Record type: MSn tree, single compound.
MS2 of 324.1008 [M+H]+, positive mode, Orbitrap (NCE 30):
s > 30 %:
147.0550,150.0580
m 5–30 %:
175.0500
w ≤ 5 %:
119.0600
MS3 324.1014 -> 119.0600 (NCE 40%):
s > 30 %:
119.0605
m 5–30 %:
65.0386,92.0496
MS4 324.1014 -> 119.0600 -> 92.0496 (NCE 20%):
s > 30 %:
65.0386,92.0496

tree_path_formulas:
C14H18N3O4S+ -(C7H11NO4S)-> C7H7N2+ -(CHN)-> C6H6N+
1. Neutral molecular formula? C14H17N3O4S
2. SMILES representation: CS(=O)(=O)C1CCN(C(=O)Cn2c(=O)[nH]c3ccccc32)C1
